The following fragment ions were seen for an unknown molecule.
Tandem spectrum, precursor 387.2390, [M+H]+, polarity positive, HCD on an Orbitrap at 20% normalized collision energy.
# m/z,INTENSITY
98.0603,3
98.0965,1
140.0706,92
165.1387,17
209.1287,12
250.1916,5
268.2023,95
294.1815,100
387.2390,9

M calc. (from [M+H]+): 387.2390 - 1.0073 = 386.2317 Da
For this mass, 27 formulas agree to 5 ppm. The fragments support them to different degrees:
C21H30N4O3 -0.2 ppm, 100%
C15H31N8O2P +2.5 ppm, 100%
C18H31FN4O4 -3.1 ppm, 100%
Tied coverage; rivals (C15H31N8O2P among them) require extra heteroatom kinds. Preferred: C21H30N4O3, -0.2 ppm, RDBE 9.
Diagnostic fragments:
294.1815 C15H24N3O3+, loss of C6H7N
268.2023 C14H26N3O2+, loss of C7H5NO
209.1287 C11H17N2O2+, loss of C10H14N2O
165.1387 C10H17N2+, loss of C11H14N2O3
140.0706 C7H10NO2+, loss of C14H21N3O
Interpreted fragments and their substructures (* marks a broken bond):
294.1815 *C(=O)N1CCC(CN(C)C(=O)CCN2CCCC2=O)CC1
268.2023 *N1CCC(CN(C)C(=O)CCN2CCCC2=O)CC1
140.0706 *C(=O)CCN1CCCC1=O
Answer: C21H30N4O3, CN(CC1CCN(C(=O)Nc2ccccc2)CC1)C(=O)CCN1CCCC1=O
